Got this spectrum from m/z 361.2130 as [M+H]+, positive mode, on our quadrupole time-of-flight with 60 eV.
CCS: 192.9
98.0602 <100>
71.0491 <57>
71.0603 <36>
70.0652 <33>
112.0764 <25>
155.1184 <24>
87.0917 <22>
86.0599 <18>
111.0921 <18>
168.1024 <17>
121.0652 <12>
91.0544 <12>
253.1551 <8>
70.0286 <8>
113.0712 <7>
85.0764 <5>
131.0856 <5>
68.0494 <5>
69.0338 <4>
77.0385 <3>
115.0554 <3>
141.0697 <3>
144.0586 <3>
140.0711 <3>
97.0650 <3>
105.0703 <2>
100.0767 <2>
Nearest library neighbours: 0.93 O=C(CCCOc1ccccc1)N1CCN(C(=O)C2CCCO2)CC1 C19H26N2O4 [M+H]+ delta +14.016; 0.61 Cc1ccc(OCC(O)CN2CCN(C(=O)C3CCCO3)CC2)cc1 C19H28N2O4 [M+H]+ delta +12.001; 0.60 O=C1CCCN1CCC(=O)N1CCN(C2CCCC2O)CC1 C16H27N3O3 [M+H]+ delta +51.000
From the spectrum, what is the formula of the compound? C20H28N2O4
What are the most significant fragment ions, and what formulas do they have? 155.1184 C8H15N2O+, 112.0764 C6H10NO+, 98.0602 C5H8NO+, 71.0491 C4H7O+, 70.0652 C4H8N+
The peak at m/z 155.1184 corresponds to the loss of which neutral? C12H14O3
Enter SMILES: O(CCCC(=O)N1CCN(C(=O)C2CCCO2)CC1)c1ccccc1C
Identity: 4-(2-methylphenoxy)-1-[4-(oxolane-2-carbonyl)piperazin-1-yl]butan-1-one
